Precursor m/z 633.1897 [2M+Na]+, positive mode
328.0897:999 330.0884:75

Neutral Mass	305.0998
Formula	C15H16FN3OS
Instrument	Bruker timsTOF Pro 2
Collision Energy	20 eV
Ccs	259.0
